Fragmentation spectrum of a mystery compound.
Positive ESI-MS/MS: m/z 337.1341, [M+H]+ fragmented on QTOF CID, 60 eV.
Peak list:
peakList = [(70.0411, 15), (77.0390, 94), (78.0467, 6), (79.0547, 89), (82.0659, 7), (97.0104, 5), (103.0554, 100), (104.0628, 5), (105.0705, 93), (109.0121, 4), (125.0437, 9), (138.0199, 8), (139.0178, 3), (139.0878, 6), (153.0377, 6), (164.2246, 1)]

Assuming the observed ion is [M+H]+, M is 337.1341 - 1.0073 = 336.1268 Da.
Of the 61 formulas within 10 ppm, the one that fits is C15H20N4O3S (+3.6 ppm, RDBE 8).
Reading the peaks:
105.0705 C8H9+, loss of C7H12N4O3S
103.0554 C8H7+, loss of C7H14N4O3S
79.0547 C6H7+, loss of C9H14N4O3S
77.0390 C6H5+, loss of C9H16N4O3S; phenyl
70.0411 C2H4N3+, loss of C13H17NO3S
Annotation: CCc1ccc(S(=O)(=O)N2CCC(O)(Cn3ccnn3)C2)cc1, C15H20N4O3S
